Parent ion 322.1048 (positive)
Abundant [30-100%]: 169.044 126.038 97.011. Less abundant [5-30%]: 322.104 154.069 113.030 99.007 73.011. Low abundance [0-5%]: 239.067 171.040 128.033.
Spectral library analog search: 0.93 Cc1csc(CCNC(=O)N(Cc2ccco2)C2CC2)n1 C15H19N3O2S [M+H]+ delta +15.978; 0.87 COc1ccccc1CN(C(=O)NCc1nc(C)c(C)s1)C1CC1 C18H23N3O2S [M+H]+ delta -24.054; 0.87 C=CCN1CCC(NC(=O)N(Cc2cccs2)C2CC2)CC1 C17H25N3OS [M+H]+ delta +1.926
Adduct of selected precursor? [M+H]+
What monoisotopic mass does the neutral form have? 321.0970
Determine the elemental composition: C15H19N3OS2
Annotated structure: Cc1csc(CCNC(=O)N(Cc2cccs2)C2CC2)n1
Instrument: Bruker timsTOF Pro 2
Collision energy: stepped 20/40/60 eV
Collision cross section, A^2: 170.3
